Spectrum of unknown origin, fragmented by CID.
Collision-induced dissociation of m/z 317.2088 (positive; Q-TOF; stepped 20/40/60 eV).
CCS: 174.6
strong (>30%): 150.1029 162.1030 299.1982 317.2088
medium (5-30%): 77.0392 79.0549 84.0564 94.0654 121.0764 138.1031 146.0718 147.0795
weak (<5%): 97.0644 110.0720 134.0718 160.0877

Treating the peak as [M+H]+ leaves a neutral of 317.2088 - 1.0073 = 316.2015 Da.
Only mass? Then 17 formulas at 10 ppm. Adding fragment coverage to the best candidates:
C18H27F3O +0.4 ppm, 82%
C16H24N6O +1.2 ppm, 100%
C20H28O3 -7.3 ppm, 94%
C16H29FN2OS +9.7 ppm, 88%
m/z 94.0654: C6H8N+ (C16H24N6O); unassigned (C20H28O3).
Note: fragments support C16H24N6O best. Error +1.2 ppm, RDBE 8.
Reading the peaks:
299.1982 C16H23N6+, loss of water (H2O)
162.1030 C9H12N3+, loss of C7H13N3O
150.1029 C8H12N3+, loss of C8H13N3O
146.0718 C8H8N3+, loss of C8H17N3O
138.1031 C7H12N3+, loss of C9H13N3O
Assign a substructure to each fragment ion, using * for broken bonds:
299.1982 *C1CC(c2nncn2C)CC1CNc1nc(C)cc(CC)n1
150.1029 *CNc1nc(C)cc(CC)n1
146.0718 *C1CC(c2nncn2C)CC1*
138.1031 *Nc1nc(C)cc(CC)n1
Confirmed: C(C)c1cc(C)nc(NCC2CC(c3nncn3C)CC2O)n1 (C16H24N6O).
